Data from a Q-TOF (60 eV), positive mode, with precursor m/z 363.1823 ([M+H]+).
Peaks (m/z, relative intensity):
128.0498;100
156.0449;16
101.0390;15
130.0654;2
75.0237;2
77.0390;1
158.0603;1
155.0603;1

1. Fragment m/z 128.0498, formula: C9H6N+
2. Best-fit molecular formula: C21H22N4O2
3. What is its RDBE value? 13
4. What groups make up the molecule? amide; benzene ring; pyridine; pyrrolidine
5. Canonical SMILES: C1CC2(c3nnc(C(C)C)o3)C1CCN2C(=O)c1cnc2ccccc2c1
